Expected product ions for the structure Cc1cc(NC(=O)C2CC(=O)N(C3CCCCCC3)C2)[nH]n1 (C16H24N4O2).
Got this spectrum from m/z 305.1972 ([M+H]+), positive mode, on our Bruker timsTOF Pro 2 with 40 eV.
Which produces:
{"x": [97.101,98.072,126.128,134.072,152.082,180.077],
 "rel": [21.3,50.4,20.2,54.7,100.0,85.8]}
Ion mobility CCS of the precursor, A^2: 180.0
